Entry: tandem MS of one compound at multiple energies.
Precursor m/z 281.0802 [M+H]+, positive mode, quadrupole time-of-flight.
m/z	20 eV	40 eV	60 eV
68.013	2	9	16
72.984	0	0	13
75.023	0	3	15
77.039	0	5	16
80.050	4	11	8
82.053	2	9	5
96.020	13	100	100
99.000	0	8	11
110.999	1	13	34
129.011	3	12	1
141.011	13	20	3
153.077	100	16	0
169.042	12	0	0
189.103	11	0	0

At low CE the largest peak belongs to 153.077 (C6H9N4O+); by high CE, 96.020 (C3H2N3O+) is largest.
So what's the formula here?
C12H13ClN4O2
SMILES:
CC(CNC(=O)c1c[nH]nn1)Oc1ccc(Cl)cc1
